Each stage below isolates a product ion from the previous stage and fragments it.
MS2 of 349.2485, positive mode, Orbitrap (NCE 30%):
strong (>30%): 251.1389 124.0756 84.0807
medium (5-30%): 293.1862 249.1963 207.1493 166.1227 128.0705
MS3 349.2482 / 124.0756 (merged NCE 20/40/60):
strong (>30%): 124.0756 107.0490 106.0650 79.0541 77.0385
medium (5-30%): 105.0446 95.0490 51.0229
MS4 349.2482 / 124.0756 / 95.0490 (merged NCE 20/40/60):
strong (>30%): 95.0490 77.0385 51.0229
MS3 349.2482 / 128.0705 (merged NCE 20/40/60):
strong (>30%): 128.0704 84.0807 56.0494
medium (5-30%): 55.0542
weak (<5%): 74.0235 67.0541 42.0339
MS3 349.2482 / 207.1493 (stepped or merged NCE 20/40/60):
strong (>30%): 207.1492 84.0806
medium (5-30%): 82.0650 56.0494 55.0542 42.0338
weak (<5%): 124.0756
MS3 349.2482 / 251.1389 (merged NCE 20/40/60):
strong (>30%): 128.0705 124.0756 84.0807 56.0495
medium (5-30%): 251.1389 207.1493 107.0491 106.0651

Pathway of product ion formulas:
C20H33N2O3+, minus C13H23NO2 gives C7H10NO+, minus CH3N gives C6H7O+
C20H33N2O3+, minus C14H23NO gives C6H10NO2+
C20H33N2O3+, minus C8H14O2 gives C12H19N2O+
C20H33N2O3+, minus C7H14 gives C13H19N2O3+
Give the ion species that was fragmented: [M+H]+
Which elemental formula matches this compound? C20H32N2O3
Annotation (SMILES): Cc1cc(N)c(OC(C)C)cc1C1CCN(C(=O)OC(C)(C)C)CC1
